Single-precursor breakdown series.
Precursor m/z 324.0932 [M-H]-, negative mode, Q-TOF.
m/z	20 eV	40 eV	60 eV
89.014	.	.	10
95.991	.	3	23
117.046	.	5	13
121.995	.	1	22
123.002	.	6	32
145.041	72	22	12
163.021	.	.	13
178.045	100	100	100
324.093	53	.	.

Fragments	178.045 C8H8N3S-; 145.041 C8H5N2O-; 117.046 C7H5N2-
Formula	C16H15N5OS
Name	5-[({2-ethylthieno[2,3-d]pyrimidin-4-yl}amino)methyl]-2,3-dihydro-1H-1,3-benzodiazol-2-one
Smiles	O=c1[nH]c2ccc(CNc3nc(CC)nc4sccc34)cc2[nH]1
